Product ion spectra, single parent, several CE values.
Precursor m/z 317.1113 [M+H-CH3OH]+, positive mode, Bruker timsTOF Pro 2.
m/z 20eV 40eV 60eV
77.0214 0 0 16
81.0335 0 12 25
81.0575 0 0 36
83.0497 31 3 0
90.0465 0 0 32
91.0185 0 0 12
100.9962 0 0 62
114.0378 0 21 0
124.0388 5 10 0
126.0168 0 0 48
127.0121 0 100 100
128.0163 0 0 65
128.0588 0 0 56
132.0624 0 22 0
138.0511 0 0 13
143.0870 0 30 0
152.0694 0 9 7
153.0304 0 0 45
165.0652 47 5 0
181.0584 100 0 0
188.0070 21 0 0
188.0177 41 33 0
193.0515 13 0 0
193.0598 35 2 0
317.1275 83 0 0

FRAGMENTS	181.0584 C6H8F3N2O+; 165.0652 C8H9N2O2+; 132.0624 C6H8F2N+; 128.0588 C5H8N2O2+; 126.0168 C3H3F3NO+; 124.0388 C6H6NO2+; 83.0497 C5H7O+; 81.0575 C5H7N+
FORMULA	C15H19F3N2O4
SMILES	COCc1ccc(C(=O)NC2CCC(C(F)(F)F)N(C(C)=O)C2)o1
